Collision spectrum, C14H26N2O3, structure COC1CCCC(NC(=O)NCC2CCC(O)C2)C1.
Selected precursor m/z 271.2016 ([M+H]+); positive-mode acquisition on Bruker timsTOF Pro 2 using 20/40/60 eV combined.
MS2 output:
BEGIN PEAKS
(77.0391,3) "C6H5+"
(79.0545,12) "C6H7+"
(81.0703,44) "C6H9+"
(98.0969,58) "C6H12N+"
(113.0968,14) "C7H13O+"
(116.1074,30) "C6H14NO+"
(124.0764,2) "C7H10NO+"
(130.1230,100) "C7H16NO+"
(253.1916,3) "C14H25N2O2+"
(271.2028,37) "C14H27N2O3+"
END PEAKS
CCS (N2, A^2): 165.8
